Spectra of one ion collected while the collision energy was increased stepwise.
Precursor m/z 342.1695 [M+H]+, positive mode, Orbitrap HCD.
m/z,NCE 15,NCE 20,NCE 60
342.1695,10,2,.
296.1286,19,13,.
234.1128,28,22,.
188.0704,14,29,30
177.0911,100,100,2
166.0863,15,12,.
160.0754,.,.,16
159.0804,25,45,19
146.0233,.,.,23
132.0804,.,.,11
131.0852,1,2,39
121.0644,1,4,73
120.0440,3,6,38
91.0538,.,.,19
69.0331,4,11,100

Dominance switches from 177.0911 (C11H13O2+) to 69.0331 (C4H5O+) across the collision energy range.
Label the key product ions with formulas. 296.1286 C18H18NO3+, 234.1128 C13H16NO3+, 188.0704 C11H10NO2+, 177.0911 C11H13O2+, 166.0863 C9H12NO2+, 160.0754 C10H10NO+, 159.0804 C11H11O+, 146.0233 C8H4NO2+. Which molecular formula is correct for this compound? C20H23NO4. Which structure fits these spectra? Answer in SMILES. CCOC(=O)c1ccccc1NC(=O)CCCOc1ccccc1C.
